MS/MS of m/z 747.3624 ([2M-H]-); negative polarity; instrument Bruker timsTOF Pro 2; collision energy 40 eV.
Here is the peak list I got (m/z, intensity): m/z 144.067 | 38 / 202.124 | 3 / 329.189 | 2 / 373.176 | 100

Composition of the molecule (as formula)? C20H26N2O5. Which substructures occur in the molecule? carboxylic acid; amide; lactam; benzene ring; morpholine. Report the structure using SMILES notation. CC(C)c1ccc(N2CCC(C(=O)N3CCOC(CC(=O)O)C3)C2=O)cc1. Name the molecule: 2-(4-{2-oxo-1-[4-(propan-2-yl)phenyl]pyrrolidine-3-carbonyl}morpholin-2-yl)acetic acid.
